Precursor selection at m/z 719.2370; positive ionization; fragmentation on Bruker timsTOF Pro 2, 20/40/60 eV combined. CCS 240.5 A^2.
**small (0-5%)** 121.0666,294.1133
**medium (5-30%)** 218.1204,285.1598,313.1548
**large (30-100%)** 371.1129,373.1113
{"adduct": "[2M+Na]+", "neutral_mass": "348.1241", "formula": "C18H21ClN2O3", "smiles": "COc1ccccc1CC1CCCN1C(=O)Cc1c(C)noc1Cl"}
